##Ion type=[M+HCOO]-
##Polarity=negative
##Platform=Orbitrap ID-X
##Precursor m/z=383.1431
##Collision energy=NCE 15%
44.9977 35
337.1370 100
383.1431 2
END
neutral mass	338.1442
candidate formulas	C10H20F2N8OS (0.0 ppm), C17H20F2N2O3 (+2.1 ppm), C15H22F4N2S (+2.7 ppm), C16H25ClF2O3 (-3.3 ppm), C22H23ClO (+3.4 ppm); 25 CHNOPSFCl formulas within 5 ppm
formula	C17H20F2N2O3
fragments	337.1370 C17H19F2N2O3-
neutral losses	CH2O2 (formic acid from the adduct) to 337.1370
smiles	NC(=O)C1(O)CCN(C(=O)C2(c3ccc(F)cc3F)CCC2)CC1
